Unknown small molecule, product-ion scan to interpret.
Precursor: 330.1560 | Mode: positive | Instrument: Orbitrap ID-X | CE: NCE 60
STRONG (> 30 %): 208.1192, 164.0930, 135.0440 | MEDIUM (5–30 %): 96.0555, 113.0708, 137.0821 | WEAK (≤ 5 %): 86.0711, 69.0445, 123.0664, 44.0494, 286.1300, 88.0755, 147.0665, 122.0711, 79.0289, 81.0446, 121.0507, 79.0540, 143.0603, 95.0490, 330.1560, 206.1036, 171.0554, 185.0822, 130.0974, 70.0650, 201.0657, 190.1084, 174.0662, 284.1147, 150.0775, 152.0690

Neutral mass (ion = [M+H]+): 330.1560 - 1.0073 = 329.1487 Da.
Formula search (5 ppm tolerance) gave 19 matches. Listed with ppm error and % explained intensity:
C16H19N5O3 -0.2 ppm, 100%
C11H20ClN9O +2.4 ppm, 98%
C10H20N9O2P +2.9 ppm, 99%
C16H19N5O3 (-0.2 ppm, RDBE 10) gives the best fit to the product ions.
Candidate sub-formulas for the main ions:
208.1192 C9H14N5O+, loss of C7H6O2
164.0930 C7H10N5+, loss of C9H10O3
135.0440 C8H7O2+, loss of C8H13N5O; methylenedioxybenzyl or methoxybenzoyl
123.0664 C5H7N4+, loss of C11H13NO3
44.0494 C2H6N+, loss of C14H14N4O3
We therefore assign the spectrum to Nc1nc(N2CCOCC2)nc(N)c1Cc1ccc2c(c1)OCO2, a compound of formula C16H19N5O3.
